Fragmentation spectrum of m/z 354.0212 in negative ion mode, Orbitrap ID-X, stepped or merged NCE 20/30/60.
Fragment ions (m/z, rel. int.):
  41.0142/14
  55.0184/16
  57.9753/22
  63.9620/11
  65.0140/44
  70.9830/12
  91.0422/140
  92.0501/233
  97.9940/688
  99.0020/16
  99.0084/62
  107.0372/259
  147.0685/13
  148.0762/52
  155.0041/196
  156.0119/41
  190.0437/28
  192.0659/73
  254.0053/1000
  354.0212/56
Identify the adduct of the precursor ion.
[M-H]-
Assigned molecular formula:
C13H13N3O5S2
Q: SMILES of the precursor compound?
O=C(O)CCC(=O)Nc1ccc(S(=O)(=O)Nc2nccs2)cc1
Identify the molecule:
succinylsulfathiazole
